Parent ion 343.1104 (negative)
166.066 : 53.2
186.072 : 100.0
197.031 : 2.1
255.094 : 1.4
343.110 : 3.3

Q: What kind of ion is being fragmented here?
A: [M-H]-
Q: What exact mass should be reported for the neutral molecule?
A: 344.1172
Q: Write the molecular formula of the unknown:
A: C18H17FN2O4
Q: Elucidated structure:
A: O=C(O)C1CN(C(=O)c2cc(C3CC3)nc3ccc(F)cc23)CCO1
Q: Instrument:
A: Bruker timsTOF Pro 2
Q: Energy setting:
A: 40 eV
Q: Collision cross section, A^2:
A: 179.8
